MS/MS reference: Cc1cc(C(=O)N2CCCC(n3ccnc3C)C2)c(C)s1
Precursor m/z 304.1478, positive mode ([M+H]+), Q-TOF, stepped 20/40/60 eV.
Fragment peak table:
strong (>30%): 139.0218
medium (5-30%): 304.1480 222.0954 141.0184 111.0267
weak (<5%): 78.0462 77.0387 67.0544
Collision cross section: 174.0
